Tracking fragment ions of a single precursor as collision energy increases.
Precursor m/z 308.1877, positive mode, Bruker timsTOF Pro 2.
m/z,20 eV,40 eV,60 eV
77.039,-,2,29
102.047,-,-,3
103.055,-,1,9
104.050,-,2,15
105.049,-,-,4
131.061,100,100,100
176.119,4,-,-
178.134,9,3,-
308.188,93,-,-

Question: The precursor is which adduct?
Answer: [M+H]+
Question: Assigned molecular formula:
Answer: C18H21N5
Question: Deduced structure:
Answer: c1ccc(CN2CCN(Cc3ccncc3)CC2)c2[nH]ncc12
